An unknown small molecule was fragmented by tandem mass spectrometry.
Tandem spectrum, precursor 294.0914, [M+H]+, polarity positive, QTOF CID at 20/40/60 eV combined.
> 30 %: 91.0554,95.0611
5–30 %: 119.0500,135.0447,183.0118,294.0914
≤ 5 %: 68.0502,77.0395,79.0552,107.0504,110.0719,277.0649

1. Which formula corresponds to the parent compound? C13H15N3O3S
2. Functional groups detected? sulfonamide; benzene ring; pyrazole
3. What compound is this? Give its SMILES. O=S(=O)(NCCc1cn[nH]c1)c1cccc2c1OCC2
4. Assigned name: N-[2-(1H-pyrazol-4-yl)ethyl]-2,3-dihydro-1-benzofuran-7-sulfonamide
